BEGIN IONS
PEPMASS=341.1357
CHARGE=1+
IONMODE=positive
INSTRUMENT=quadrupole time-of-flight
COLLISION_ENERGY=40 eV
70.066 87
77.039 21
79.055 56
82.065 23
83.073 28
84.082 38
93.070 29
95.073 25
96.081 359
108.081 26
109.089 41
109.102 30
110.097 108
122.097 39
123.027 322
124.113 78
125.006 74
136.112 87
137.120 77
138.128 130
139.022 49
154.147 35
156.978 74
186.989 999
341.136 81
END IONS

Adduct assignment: [M+H]+. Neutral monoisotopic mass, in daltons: 340.1279. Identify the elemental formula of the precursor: C16H25N2O2S2+. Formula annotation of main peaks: 186.989 C7H7O2S2+; 138.128 C9H16N+; 123.027 C7H7S+; 110.097 C7H12N+; 96.081 C6H10N+. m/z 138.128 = C9H16N+. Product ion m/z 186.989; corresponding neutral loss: C9H18N2. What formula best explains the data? C16H24N2O2S2. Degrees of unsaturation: 6. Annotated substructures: secondary amine; sulfonamide; thioether; benzene ring; piperidine. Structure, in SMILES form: CSc1ccccc1S(=O)(=O)N1CCCC2CNCCCC21.
